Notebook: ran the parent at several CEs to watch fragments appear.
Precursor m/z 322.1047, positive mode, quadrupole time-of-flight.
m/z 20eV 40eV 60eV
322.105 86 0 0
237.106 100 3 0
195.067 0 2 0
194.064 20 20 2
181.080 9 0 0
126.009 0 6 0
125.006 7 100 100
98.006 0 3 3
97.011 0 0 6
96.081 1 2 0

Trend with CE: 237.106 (C12H17N2OS+) dominant early, 125.006 (C6H5OS+) dominant late.
{"adduct": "[M+H]+", "fragments": "237.106 C12H17N2OS+; 194.064 C10H12NOS+; 125.006 C6H5OS+", "formula": "C15H19N3OS2", "name": "5-methyl-N-{1-[(1,3-thiazol-2-yl)methyl]piperidin-4-yl}thiophene-2-carboxamide", "smiles": "Cc1ccc(C(=O)NC2CCN(Cc3nccs3)CC2)s1"}
